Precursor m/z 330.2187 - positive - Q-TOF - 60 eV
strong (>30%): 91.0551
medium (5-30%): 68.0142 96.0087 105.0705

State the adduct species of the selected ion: [M+H]+. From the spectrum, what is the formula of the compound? C19H27N3O2. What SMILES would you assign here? CCCC(CCc1ccccc1)NC(=O)c1conc1C(C)(C)N.
